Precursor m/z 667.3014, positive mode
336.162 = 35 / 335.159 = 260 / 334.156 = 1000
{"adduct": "[2M+H]+", "neutral_mass": "333.1477", "formula": "C20H19N3O2", "rdbe": "13", "instrument": "Bruker timsTOF Pro 2", "collision_energy": "20 eV", "ccs": "240.2"}
